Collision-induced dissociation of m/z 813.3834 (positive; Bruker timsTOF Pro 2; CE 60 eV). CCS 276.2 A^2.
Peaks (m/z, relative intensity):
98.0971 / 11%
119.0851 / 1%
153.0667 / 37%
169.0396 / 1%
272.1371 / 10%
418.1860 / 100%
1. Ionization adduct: [2M+Na]+
2. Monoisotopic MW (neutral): 395.1957
3. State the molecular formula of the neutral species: C21H25N5O3
4. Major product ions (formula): 418.1860 C21H25N5NaO3+, 272.1371 C13H19N3NaO2+, 98.0971 C6H12N+
5. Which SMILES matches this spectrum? Cc1noc(CCCC(=O)N2CCCCCC2c2noc(-c3ccccc3)n2)n1
